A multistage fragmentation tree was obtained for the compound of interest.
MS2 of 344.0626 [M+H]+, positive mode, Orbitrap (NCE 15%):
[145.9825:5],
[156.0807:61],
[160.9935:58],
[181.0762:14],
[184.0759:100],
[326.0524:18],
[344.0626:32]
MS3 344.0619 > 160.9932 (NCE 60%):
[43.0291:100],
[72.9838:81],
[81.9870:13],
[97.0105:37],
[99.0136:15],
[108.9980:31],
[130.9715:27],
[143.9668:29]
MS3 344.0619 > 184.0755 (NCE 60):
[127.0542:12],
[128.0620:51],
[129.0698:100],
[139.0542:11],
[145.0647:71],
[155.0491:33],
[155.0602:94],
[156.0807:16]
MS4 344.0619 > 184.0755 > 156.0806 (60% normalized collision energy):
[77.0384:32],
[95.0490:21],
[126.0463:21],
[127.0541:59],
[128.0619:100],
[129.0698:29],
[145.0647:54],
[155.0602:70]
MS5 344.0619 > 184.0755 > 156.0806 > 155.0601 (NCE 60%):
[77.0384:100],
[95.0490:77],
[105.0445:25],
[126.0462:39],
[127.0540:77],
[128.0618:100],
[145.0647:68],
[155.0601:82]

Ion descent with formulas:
C17H15ClN3OS+ -(C12H9NO)-> C5H6ClN2S+
C17H15ClN3OS+ -(C5H5ClN2S)-> C12H10NO+ -(CO)-> C11H10N+
1. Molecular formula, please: C17H14ClN3OS
2. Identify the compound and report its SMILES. O=C(CNc1cccc2ccccc12)NN=Cc1ccc(Cl)s1
